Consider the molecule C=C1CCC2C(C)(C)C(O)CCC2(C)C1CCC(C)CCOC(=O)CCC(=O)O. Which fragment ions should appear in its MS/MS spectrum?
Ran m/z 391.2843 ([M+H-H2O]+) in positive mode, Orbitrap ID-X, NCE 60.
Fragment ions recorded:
55.0540 [42] (C4H7+)
69.0696 [55] (C5H9+)
79.0540 [58] (C6H7+)
81.0696 [93] (C6H9+)
91.0539 [45] (C7H7+)
93.0696 [88] (C7H9+)
95.0852 [59] (C7H11+)
105.0695 [72] (C8H9+)
107.0853 [100] (C8H11+)
119.0853 [57] (C9H11+)
121.1011 [45] (C9H13+)
